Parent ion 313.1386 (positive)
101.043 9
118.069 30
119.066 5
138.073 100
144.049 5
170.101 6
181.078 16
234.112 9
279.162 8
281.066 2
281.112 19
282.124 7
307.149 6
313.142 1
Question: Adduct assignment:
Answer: [M+H]+
Question: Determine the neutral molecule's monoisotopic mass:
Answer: 312.1308
Question: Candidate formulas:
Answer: C8H21FN8S2 (-0.4 ppm), C15H21FN2O2S (+1.8 ppm), C13H23F2O4P (+3.6 ppm); 38 CHNOPSFCl formulas within 10 ppm
Question: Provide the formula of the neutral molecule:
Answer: C15H21FN2O2S
Question: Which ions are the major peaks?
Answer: 282.124 C14H19FN2OS+, 138.073 C8H9FN+, 119.066 C4H11N2S+, 118.069 C5H12NS+, 101.043 C5H9S+
Question: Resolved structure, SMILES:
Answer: CSC1(CNC(=O)NCC(OC)c2ccc(F)cc2)CC1
Question: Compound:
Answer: 1-[2-(4-fluorophenyl)-2-methoxyethyl]-3-{[1-(methylsulfanyl)cyclopropyl]methyl}urea
Question: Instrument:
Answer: Bruker timsTOF Pro 2
Question: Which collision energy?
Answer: 20 eV
Question: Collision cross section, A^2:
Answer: 250.7
